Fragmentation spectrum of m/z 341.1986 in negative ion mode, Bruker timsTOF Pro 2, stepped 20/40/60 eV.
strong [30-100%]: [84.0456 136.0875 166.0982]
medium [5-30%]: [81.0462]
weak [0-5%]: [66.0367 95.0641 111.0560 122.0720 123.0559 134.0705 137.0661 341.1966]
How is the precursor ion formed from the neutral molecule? [M-H]-. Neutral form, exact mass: 342.2056. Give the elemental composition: C19H26N4O2. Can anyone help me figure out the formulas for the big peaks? 166.0982 C8H12N3O-, 136.0875 C7H10N3-, 123.0559 C6H7N2O-, 84.0456 C4H6NO-, 81.0462 C4H5N2-. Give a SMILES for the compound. Cc1cc(C)c(CNC(=O)N2CCOC(c3ccnn3C)C2)c(C)c1.
